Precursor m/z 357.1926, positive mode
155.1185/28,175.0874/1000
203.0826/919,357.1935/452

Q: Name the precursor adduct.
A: [M+H]+
Q: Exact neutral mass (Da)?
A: 356.1848
Q: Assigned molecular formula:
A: C19H24N4O3
Q: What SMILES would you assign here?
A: c12ccccc1n(CC)c(=O)n2CC(=O)N1CCCC2C(=O)N(C)CC21
Q: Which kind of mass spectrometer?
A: Bruker timsTOF Pro 2
Q: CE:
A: 20 eV
Q: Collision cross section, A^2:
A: 187.9
